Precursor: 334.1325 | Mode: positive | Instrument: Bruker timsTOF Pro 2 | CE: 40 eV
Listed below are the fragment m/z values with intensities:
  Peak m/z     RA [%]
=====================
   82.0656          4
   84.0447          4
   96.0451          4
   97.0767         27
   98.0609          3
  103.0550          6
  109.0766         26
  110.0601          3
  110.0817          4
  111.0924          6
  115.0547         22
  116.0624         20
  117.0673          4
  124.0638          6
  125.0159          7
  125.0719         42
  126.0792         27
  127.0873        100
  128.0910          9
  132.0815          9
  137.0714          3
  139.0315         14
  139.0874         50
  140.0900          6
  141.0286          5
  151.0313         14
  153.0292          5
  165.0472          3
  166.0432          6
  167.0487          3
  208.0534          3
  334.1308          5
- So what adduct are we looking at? [M+H]+
- Exact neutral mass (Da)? 333.1244
- Identify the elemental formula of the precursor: C17H21ClN3O2+
- Determine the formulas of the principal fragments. 139.0874 C7H11N2O+; 127.0873 C6H11N2O+; 126.0792 C6H10N2O+; 125.0719 C6H9N2O+; 97.0767 C5H9N2+
- Looking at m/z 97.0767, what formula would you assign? C5H9N2+
- Determine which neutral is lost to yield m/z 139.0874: C10H10ClNO
- Any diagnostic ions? 125.0159 = chlorobenzyl
- Formula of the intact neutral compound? C17H20ClN3O2
- Calc. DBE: 9
- What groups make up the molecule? amide, benzene ring, pyrazole, aryl chloride
- Which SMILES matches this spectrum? Cc1nn(C)c(C)c1OCC(=O)NC1CC1c1cccc(Cl)c1
